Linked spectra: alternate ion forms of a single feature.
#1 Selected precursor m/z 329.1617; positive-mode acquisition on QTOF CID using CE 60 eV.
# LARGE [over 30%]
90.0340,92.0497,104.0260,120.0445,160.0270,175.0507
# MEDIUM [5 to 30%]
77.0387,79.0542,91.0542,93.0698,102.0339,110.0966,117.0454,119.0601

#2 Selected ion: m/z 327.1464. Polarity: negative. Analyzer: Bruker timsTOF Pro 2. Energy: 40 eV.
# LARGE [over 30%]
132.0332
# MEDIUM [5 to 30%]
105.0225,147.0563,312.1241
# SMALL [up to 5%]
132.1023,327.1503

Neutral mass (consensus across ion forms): 328.1544 from 329.1617 as [M+H]+, 328.1537 from 327.1464 as [M-H]-
{"formula": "C17H20N4O3", "fragments": "from the [M+H]+ precursor, 175.0507 C9H7N2O2+, 160.0270 C8H4N2O2+, 120.0445 C7H6NO+, 92.0497 C6H6N+, 90.0340 C6H4N+", "smiles": "COc1cccc2c(C(=O)NC3CCC(=O)NC3C3CC3)n[nH]c12"}
